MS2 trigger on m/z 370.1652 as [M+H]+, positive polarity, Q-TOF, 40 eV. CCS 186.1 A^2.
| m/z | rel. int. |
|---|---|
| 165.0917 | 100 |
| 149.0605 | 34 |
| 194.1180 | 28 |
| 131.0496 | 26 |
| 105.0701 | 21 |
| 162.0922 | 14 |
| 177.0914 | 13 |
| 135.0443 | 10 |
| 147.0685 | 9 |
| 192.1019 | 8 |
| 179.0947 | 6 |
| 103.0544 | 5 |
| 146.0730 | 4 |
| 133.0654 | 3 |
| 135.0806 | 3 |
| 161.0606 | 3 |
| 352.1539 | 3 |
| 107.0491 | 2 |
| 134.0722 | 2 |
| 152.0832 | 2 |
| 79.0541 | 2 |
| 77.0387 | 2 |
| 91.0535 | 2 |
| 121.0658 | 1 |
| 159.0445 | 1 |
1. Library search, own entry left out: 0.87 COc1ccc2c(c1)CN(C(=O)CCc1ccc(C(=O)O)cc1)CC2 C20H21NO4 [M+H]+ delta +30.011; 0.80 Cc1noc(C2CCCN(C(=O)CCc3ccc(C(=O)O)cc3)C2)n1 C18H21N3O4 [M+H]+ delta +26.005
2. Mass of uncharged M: 369.1576
3. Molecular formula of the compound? C21H23NO5
4. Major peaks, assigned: 194.1180 C11H16NO2+, 177.0914 C11H13O2+, 165.0917 C10H13O2+, 162.0922 C10H12NO+, 149.0605 C9H9O2+, 135.0443 C8H7O2+, 131.0496 C9H7O+, 105.0701 C8H9+
5. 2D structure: COc1cc2c(cc1OC)CN(C(=O)CCc1ccc(C(=O)O)cc1)CC2
